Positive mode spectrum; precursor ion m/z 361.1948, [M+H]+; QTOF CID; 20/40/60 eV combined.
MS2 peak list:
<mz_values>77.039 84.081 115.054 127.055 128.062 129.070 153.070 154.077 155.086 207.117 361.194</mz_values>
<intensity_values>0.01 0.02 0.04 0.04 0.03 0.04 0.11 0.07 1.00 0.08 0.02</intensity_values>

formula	C20H28N2O2S
smiles	C1CN(C(C)c2ccc3ccccc3c2)CCC1NS(=O)(=O)CCC
name	N-{1-[1-(naphthalen-2-yl)ethyl]piperidin-4-yl}propane-1-sulfonamide
